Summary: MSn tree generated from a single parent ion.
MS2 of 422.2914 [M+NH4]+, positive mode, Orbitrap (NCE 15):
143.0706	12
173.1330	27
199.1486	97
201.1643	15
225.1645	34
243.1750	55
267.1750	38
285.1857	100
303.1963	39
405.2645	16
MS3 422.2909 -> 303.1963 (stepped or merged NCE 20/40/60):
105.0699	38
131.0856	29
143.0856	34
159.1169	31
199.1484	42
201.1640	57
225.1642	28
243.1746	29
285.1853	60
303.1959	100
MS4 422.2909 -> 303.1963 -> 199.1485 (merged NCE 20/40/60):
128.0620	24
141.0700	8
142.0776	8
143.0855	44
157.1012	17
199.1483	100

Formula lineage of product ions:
C24H40NO5+ -(C5H13NO2)-> C19H27O3+ -(C4H8O3)-> C15H19+
{"formula": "C24H36O5", "class": "Lactones / Delta valerolactones", "np_class": "Polyketides; Cyclic polyketides; Monacolins and Monacolin derivatives", "smiles": "CCC(C)C(=O)OC1CC(C)C=C2C=CC(C)C(CCC3CC(O)CC(=O)O3)C21", "name": "lovastatin", "reported_from": "Aspergillus terreus, Monascus ruber, Monascus purpureus, Monascus pilosus and 1 more"}
